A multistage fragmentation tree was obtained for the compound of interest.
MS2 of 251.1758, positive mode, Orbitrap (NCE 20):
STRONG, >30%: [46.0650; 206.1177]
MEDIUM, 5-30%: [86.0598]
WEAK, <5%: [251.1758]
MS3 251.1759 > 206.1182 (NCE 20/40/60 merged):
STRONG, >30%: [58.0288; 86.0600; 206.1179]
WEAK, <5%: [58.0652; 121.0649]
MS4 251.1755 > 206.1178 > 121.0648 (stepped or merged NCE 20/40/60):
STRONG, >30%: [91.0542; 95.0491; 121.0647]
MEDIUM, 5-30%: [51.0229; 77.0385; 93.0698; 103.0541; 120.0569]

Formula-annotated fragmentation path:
C14H23N2O2+ -(C2H7N)-> C12H16NO2+ -(C4H7NO)-> C8H9O+
adduct	[M+H]+
formula	C14H22N2O2
smiles	CCN(C)C(=O)Oc1cccc(C(C)N(C)C)c1
name	rivastigmine
